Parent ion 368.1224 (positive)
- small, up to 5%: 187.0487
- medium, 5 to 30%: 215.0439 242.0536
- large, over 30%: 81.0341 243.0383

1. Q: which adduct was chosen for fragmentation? [M+H]+
2. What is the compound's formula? C17H16F3N3O3
3. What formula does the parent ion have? C17H17F3N3O3+
4. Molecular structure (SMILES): CCN(Cc1ccoc1)C(=O)c1ccc2[nH]c(=O)n(CC(F)(F)F)c2c1
5. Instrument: Bruker timsTOF Pro 2
6. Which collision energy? 40 eV
7. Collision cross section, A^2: 181.3
